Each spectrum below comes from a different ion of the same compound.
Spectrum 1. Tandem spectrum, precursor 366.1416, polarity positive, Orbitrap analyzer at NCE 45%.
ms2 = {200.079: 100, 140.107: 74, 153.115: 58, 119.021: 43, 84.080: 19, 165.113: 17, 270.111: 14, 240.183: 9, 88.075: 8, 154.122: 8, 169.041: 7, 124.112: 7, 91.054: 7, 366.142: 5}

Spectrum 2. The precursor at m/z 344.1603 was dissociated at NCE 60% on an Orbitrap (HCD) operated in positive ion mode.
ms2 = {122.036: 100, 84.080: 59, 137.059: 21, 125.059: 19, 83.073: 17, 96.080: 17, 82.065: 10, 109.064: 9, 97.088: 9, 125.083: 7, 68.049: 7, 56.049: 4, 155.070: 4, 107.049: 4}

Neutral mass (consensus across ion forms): 343.1524 from 366.1416 as [M+Na]+; 343.1530 from 344.1603 as [M+H]+
{"formula": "C18H21N3O4", "fragments": "from the [M+H]+ precursor, 137.059 C8H9O2+; 125.059 C7H9O2+; 96.080 C6H10N+; 84.080 C5H10N+; 83.073 C5H9N+", "smiles": "COc1ccccc1OCC(=O)N1CCCC(Oc2ncccn2)C1"}
